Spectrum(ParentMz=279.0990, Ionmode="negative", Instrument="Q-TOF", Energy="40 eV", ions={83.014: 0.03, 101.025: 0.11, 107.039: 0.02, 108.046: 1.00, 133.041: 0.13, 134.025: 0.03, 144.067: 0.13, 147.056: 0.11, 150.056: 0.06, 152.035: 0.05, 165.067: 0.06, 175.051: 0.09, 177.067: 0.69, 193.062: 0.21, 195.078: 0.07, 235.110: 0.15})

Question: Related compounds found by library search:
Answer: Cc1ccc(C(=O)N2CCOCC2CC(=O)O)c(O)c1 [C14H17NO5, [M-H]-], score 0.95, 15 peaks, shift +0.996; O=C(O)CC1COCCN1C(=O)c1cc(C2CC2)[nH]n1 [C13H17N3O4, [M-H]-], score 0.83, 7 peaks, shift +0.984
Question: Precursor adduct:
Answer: [M-H]-
Question: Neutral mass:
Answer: 280.1059
Question: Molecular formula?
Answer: C13H16N2O5
Question: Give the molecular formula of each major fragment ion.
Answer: 193.062 C9H9N2O3-, 177.067 C9H9N2O2-, 108.046 C6H6NO-
Question: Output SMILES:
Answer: Cc1ccc(C(=O)N2CCOCC2CC(=O)O)c(=O)[nH]1
Question: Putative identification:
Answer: 2-[4-(6-methyl-2-oxo-1,2-dihydropyridine-3-carbonyl)morpholin-3-yl]acetic acid
